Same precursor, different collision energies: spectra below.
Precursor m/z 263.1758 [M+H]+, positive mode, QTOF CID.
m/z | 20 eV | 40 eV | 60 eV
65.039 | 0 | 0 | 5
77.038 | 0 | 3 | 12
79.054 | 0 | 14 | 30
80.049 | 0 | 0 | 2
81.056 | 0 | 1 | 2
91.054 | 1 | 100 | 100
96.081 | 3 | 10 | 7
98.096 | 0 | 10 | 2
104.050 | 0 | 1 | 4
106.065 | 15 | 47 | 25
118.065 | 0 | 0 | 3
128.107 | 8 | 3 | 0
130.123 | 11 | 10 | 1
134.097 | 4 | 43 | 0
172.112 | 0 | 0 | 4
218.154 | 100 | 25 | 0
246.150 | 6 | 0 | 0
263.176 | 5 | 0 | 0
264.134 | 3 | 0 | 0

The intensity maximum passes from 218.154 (C14H20NO+) at low energy to 91.054 (C7H7+) at high energy.
Write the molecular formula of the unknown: C15H22N2O2. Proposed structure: COCC1CCCN(C(=O)C(N)c2ccccc2)C1.
